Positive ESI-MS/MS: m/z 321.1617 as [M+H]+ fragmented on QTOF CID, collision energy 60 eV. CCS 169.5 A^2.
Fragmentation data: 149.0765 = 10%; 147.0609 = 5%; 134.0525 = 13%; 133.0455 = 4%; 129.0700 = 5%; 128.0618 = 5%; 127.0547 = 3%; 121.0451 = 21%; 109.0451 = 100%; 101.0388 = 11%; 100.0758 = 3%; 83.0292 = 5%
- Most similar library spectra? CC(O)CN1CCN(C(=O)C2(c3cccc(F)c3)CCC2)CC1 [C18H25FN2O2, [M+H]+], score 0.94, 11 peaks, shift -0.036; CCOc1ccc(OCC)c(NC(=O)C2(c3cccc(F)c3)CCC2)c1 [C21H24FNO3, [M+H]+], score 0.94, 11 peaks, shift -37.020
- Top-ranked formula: C17H21FN2O3
- Parent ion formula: C17H22FN2O3+
- How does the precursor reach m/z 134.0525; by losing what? C8H15N2O3
- Give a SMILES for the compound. NC(=O)C1(O)CCCN(C(=O)C2(c3cccc(F)c3)CCC2)C1
